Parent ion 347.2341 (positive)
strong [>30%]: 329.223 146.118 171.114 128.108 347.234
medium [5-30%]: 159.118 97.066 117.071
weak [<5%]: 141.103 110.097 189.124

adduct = [M+H]+
formula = C20H30N2O3
fragments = 329.223 C20H29N2O2+; 171.114 C8H15N2O2+; 159.118 C12H15+; 146.118 C7H16NO2+; 141.103 C7H13N2O+; 128.108 C7H14NO+; 117.071 C9H9+; 97.066 C6H9O+
rdbe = 7
smiles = CC1CCCc2ccccc2C1NC(=O)N(C)CC1(O)CCOCC1
name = 1-[(4-hydroxyoxan-4-yl)methyl]-1-methyl-3-{6-methyl-6,7,8,9-tetrahydro-5H-benzo[7]annulen-5-yl}urea
instrument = Bruker timsTOF Pro 2
collision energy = 20 eV
